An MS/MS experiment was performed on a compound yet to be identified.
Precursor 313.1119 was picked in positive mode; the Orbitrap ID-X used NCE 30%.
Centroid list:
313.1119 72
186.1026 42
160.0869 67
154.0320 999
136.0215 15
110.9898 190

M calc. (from [M+H]+): 313.1119 - 1.0073 = 312.1046 Da
With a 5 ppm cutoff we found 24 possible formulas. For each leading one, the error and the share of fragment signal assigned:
C16H16N4OS +0.5 ppm, 100%
C8H18ClFN8S -0.5 ppm, 99%
C13H17FN4O2S -3.2 ppm, 100%
C14H21N2O2PS -4.8 ppm, 92%
Candidate C16H16N4OS preferred (+0.5 ppm, RDBE 11); candidates such as C13H17FN4O2S achieve the same coverage only with more heteroatom kinds.
The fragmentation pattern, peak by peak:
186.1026 C11H12N3+, loss of C5H5NOS
160.0869 C9H10N3+, loss of C7H7NOS
154.0320 C7H8NOS+, loss of C9H9N3
110.9898 C5H3OS+, loss of C11H14N4
Final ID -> c1cc(C(=O)NCCn2nc(-c3cccnc3)cc2C)cs1 | C16H16N4OS
